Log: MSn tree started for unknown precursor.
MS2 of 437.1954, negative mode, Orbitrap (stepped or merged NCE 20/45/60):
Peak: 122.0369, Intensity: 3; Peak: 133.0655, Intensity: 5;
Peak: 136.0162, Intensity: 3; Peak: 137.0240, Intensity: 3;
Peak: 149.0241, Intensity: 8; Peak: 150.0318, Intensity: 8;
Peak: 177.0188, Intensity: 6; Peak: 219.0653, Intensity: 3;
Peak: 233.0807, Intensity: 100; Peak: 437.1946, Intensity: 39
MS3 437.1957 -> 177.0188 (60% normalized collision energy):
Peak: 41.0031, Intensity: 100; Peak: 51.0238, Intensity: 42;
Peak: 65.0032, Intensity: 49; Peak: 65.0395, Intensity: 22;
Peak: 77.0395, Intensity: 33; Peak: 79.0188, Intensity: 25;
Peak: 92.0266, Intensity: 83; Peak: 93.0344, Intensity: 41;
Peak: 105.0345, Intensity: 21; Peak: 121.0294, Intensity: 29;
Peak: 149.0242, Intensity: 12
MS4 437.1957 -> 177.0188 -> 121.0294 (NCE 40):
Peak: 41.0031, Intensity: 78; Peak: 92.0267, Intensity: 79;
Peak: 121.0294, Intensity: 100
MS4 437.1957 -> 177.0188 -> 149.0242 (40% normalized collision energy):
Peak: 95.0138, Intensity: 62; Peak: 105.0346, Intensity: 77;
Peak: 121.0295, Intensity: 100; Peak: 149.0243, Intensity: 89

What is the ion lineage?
C26H29O6- -(C17H24O2)-> C9H5O4- -(C2O2)-> C7H5O2-
C26H29O6- -(C17H24O2)-> C9H5O4- -(CO)-> C8H5O3-
- Selected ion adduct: [M-H]-
- Top-ranked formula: C26H30O6
- Natural-product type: Shikimates and Phenylpropanoids > Isoflavonoids > Isoflavanones
- Annotated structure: C=CC(C)(C)c1cc(C2COc3cc(O)c(CC=C(C)C)c(O)c3C2=O)c(OC)cc1O
- State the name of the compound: Tomentosanol A
